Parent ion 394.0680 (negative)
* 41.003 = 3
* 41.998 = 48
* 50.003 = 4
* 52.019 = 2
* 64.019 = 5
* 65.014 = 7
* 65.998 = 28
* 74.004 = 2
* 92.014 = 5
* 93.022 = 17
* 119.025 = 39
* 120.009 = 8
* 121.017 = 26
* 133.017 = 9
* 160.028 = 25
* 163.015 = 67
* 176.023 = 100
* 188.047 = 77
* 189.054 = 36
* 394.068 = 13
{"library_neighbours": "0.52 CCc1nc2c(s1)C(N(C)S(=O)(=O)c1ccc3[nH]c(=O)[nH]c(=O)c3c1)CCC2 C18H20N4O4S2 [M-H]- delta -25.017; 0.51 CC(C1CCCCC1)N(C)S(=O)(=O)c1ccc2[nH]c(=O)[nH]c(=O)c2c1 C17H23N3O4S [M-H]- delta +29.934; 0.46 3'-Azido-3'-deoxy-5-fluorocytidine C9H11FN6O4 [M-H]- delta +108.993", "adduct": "[M-H]-", "candidate_formulas": "C11H23ClFN3O5S2 (+0.3 ppm), C17H15F2N3O4S (+0.4 ppm), C16H13F3N5O2P (-1.6 ppm), C18H8F3N7O (+2.6 ppm); 93 CHNOPSFCl formulas within 5 ppm", "formula": "C17H15F2N3O4S", "diagnostic_ions": "41.998 = cyanate", "smiles": "CC(c1cc(F)ccc1F)N(C)S(=O)(=O)c1ccc2[nH]c(=O)[nH]c(=O)c2c1", "instrument": "Orbitrap ID-X, MSn scans merged into one pseudo-MS2", "collision_energy": "merged NCE 20/40/45/60"}
